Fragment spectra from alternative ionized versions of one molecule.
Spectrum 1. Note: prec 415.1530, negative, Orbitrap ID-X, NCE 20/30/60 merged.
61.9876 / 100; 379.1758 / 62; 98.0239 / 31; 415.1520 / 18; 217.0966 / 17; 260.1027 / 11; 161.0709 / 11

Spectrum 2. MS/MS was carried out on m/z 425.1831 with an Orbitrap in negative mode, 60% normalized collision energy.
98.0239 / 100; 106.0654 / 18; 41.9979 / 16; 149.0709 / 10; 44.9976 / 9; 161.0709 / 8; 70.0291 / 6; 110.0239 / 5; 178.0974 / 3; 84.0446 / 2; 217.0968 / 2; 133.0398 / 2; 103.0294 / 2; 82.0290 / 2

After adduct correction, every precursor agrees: 380.1836 from 415.1530 as [M+Cl]-; 380.1849 from 425.1831 as [M+HCOO]-.
- Determine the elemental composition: C21H24N4O3
- Identify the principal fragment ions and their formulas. from the [M+HCOO]- precursor, 41.9979 CNO-
- SMILES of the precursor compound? O=C(CCNC(=O)C1CC(=O)N(Cc2ccccc2)C1)NCc1cccnc1
